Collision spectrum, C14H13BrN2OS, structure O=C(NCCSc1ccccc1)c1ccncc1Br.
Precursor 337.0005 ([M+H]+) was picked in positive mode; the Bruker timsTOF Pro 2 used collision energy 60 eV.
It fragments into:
78.035 , 63 "C5H4N+" / 79.042 , 14 "C5H5N+" / 92.049 , 35 / 93.058 , 6 / 104.065 , 5 / 106.065 , 12 / 109.011 , 37 "C6H5S+" / 119.061 , 6 "C7H7N2+" / 120.045 , 10 "C7H6NO+" / 156.952 , 54 "C5H4BrN+" / 157.959 , 39 "C5H5BrN+" / 170.968 , 100 / 171.976 , 9 / 173.957 , 7 / 183.976 , 25 / 200.966 , 8 "C6H6BrN2O+"
Collision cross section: 170.6
